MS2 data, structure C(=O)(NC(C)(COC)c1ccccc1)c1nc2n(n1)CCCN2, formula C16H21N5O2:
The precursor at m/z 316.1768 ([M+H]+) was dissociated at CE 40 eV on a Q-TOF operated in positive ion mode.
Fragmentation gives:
-----
91.0550  4
115.0552  7 = C9H7+
117.0708  20 = C9H9+
149.0970  8 = C10H13O+
151.0623  100 = C6H7N4O+
168.0891  14 = C6H10N5O+
169.0759  6
-----
Ion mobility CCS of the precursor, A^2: 177.0
